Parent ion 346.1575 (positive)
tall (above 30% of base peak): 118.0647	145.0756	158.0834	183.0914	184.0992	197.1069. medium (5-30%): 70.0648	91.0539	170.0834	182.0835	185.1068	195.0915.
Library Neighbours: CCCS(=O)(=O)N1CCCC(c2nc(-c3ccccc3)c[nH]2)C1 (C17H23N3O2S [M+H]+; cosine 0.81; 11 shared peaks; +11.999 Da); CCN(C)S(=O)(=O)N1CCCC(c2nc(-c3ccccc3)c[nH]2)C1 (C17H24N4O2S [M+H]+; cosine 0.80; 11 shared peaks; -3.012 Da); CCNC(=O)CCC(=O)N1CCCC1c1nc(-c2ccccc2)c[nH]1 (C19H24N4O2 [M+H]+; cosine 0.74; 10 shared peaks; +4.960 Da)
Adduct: [M+H]+
Neutral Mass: 345.1511
Formula: C18H23N3O2S
Fragments: 197.1069 C13H13N2+; 184.0992 C12H12N2+; 183.0914 C12H11N2+
Smiles: O=S(=O)(CCC1CC1)N1CCCC1c1ncc(-c2ccccc2)[nH]1
Instrument: Orbitrap ID-X
Collision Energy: 60% (normalized)
